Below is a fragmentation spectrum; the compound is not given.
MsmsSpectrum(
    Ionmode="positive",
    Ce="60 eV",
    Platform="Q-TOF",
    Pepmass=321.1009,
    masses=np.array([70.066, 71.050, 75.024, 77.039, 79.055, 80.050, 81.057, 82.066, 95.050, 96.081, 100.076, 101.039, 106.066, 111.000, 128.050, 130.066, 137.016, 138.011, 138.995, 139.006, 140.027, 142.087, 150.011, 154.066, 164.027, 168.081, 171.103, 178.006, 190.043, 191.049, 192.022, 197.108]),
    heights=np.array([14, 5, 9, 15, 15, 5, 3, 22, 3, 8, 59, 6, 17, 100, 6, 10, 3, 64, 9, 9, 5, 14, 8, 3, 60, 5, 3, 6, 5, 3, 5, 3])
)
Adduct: [M+H]+
Formula: C16H17ClN2O3
Smiles: O=C(O)CC1CCCN1Cc1cc(-c2ccc(Cl)cc2)no1
